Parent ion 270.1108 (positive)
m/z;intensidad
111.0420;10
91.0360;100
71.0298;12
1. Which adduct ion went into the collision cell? [M+H-NH3]+
2. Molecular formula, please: C14H17F3N2O
3. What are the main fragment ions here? 111.0420 C4H6F3+; 91.0360 C4H5F2+; 71.0298 C4H4F+
4. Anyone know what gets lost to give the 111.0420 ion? C10H9NO
5. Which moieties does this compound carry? amide; primary amine; benzene ring; trifluoromethyl
6. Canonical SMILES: CC(C)(C(=O)NC1Cc2ccccc2C1N)C(F)(F)F
7. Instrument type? Bruker timsTOF Pro 2
8. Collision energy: 40 eV
9. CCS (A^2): 166.0
